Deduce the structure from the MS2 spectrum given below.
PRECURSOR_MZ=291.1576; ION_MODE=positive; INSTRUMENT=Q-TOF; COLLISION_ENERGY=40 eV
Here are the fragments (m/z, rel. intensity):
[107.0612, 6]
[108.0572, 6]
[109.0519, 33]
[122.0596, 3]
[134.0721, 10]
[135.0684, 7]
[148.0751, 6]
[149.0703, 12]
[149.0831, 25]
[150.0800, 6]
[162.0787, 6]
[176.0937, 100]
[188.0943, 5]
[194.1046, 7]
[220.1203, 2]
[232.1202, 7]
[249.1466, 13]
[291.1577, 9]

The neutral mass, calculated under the [M+H]+ assumption, is 291.1576 - 1.0073 = 290.1503 Da.
Searched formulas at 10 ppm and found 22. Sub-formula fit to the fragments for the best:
C10H19FN6O3 +0.2 ppm, 93%
C11H23N4O3P -1.6 ppm, 93%
C12H23ClN4O2 -2.2 ppm, 86%
C13H18N6O2 +4.1 ppm, 100%
Most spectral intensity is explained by C13H18N6O2; it sits at +4.1 ppm with RDBE 8.
Annotated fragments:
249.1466 C11H17N6O+, loss of ketene (C2H2O)
232.1202 C11H14N5O+, loss of C2H5NO
194.1046 C8H12N5O+, loss of C5H7NO
188.0943 C9H10N5+, loss of C4H9NO2
176.0937 C8H10N5+, loss of C5H9NO2
162.0787 C7H8N5+, loss of C6H11NO2
135.0684 C6H7N4+, loss of C7H12N2O2
107.0612 C6H7N2+, loss of C7H12N4O2
Suggested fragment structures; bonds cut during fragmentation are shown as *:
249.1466 *NCC1CN(c2cc(C)nc3ncnn23)CCO1
232.1202 *CC1CN(c2cc(C)nc3ncnn23)CCO1
194.1046 *OCCN(*)c1cc(C)nc2ncnn12
188.0943 *CCN(C*)c1cc(C)nc2ncnn12
Formula C13H18N6O2 - structure CC(=O)NCC1CN(c2cc(C)nc3ncnn23)CCO1.
